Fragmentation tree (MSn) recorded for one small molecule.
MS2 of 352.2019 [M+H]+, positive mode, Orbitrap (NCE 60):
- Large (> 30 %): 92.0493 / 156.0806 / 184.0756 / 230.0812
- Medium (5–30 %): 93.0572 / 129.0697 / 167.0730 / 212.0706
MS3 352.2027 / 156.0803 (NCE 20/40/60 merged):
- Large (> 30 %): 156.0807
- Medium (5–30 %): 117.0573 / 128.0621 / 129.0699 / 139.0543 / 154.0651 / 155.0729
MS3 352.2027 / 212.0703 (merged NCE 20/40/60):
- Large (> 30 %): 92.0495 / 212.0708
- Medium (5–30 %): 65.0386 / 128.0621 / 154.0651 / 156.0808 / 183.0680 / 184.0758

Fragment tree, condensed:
C21H26N3O2+, minus C10H16N2O2 gives C11H10N+
C21H26N3O2+, minus C8H16N2 gives C13H10NO2+
Question: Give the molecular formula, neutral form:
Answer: C21H25N3O2
Question: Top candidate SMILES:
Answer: C1NCC2CCN(C(=O)c3cccc(OCc4cccnc4)c3)CCC12
